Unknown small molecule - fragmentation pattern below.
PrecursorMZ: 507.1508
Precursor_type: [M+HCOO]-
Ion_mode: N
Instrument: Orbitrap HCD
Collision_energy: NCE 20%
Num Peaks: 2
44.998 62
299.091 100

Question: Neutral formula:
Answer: C23H26O10
Question: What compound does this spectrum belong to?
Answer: Methylnissolin-3-O-glucoside
Question: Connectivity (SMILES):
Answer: COc1c(OC)ccc2c1OC1c3ccc(OC4OC(CO)C(O)C(O)C4O)cc3OCC21
Question: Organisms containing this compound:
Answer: Astragalus mongholicus
